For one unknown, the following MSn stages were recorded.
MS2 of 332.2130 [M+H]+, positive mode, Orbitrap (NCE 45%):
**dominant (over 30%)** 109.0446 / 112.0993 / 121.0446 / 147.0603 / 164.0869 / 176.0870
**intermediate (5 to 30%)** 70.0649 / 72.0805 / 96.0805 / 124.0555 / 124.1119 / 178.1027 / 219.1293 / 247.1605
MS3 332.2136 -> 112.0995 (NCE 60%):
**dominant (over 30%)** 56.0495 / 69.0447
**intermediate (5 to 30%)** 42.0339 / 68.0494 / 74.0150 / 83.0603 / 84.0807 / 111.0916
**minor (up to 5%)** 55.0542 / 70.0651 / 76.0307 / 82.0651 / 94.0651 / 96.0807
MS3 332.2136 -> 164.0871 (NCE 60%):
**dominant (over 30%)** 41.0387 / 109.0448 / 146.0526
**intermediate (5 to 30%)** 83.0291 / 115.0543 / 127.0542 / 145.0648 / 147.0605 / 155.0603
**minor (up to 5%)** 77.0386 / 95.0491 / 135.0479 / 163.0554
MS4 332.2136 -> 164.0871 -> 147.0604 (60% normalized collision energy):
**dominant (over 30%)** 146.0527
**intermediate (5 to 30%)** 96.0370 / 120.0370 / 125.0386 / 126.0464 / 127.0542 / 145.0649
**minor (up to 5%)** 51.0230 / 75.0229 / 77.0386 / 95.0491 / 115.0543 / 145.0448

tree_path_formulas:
C19H27FN3O+ -(C13H15FNO)-> C6H12N2+
C19H27FN3O+ -(C9H16N2O)-> C10H11FN+ -(H3N)-> C10H8F+
Question: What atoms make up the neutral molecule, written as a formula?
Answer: C19H26FN3O
Question: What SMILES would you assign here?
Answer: O=C(NC1CC1)C(c1ccc(F)cc1)N1CCC(N2CCCC2)C1
